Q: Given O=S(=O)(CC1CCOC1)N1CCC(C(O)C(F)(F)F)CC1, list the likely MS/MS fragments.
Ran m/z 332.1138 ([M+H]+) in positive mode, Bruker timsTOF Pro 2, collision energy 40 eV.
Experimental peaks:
strong (>30%): 83.0493 [C5H7O+] 196.0947
medium (5-30%): 67.0542 [C5H7+] 85.0649 [C5H9O+] 149.0267 [C5H9O3S+] 182.0791 [C7H11F3NO+] 184.0952 [C7H13F3NO+] 268.1531
weak (<5%): 135.0434
CCS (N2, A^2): 163.1
